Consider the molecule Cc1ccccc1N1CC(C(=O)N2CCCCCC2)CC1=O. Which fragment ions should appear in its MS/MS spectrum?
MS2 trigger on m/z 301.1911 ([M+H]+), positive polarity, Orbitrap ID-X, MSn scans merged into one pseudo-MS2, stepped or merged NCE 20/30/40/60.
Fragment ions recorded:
<peak_mz>55.018 55.054 65.038 91.054 98.096 100.039 100.112 120.080 154.122 182.117 212.082 301.191</peak_mz>
<i>7.0 27.8 52.5 76.9 4.5 7.3 6.7 100.0 27.3 57.6 8.8 38.8</i>
<ion>"C3H3O+" "C4H7+" "C5H5+" "C7H7+" "C6H12N+" "C4H6NO2+" "C6H14N+" "C8H10N+" "C9H16NO+" "C10H16NO2+" "" "C18H25N2O2+"</ion>
